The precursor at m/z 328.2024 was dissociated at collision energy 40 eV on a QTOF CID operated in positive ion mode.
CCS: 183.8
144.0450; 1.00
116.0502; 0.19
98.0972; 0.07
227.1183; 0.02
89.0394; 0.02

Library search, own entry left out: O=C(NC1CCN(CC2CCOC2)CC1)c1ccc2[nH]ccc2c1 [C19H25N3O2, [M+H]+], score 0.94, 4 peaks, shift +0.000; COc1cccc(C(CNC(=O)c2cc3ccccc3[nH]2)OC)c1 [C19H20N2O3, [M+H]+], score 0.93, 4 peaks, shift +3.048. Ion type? [M+H]+. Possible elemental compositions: C11H27ClFN7O (+0.5 ppm), C19H25N3O2 (+1.4 ppm), C9H26FN9OS (-4.2 ppm), C12H30FN5S2 (+7.5 ppm), C12H30N3O5P (+8.6 ppm); 27 CHNOPSFCl formulas within 10 ppm. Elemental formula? C19H25N3O2. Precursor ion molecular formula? C19H26N3O2+. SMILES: O=C(NC1CCN(CC2CCOC2)CC1)c1cc2ccccn2c1.
